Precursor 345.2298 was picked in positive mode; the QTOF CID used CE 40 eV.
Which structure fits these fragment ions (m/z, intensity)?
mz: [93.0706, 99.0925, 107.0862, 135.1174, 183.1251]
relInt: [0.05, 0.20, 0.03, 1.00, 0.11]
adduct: [M+H]+
formula: C19H28N4O2
smiles: Cc1nc(CN2CCN(C(=O)C3C4CC5CC(C4)CC3C5)CC2)no1
name: 1-(adamantane-2-carbonyl)-4-[(5-methyl-1,2,4-oxadiazol-3-yl)methyl]piperazine
